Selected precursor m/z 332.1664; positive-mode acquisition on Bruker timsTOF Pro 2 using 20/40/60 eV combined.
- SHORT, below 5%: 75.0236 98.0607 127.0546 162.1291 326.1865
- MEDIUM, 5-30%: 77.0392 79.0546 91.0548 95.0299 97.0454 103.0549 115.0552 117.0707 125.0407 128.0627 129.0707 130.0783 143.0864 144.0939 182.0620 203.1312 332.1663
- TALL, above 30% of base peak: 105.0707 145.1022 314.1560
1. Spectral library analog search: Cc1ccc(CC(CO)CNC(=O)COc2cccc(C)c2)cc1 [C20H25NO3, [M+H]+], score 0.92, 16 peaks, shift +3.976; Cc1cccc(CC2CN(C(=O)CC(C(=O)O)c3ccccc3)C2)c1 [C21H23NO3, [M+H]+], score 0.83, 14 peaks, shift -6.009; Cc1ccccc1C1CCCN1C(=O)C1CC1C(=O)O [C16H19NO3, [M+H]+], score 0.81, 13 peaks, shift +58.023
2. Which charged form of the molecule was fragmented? [M+H]+
3. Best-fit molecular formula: C19H22FNO3
4. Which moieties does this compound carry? amide, alcohol, benzene ring, aryl fluoride
5. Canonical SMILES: c1(OCC(=O)NCC(CO)Cc2ccc(C)cc2)ccc(F)cc1
6. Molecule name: 2-(4-fluorophenoxy)-N-{3-hydroxy-2-[(4-methylphenyl)methyl]propyl}acetamide
